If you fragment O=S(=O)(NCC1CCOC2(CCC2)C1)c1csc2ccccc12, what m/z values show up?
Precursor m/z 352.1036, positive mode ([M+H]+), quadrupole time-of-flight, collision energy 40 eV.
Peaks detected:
strong (>30%): 149.006 133.011 196.973 93.071 95.086
medium (5-30%): 79.055 77.039 140.107 91.055 138.128 89.039 67.055
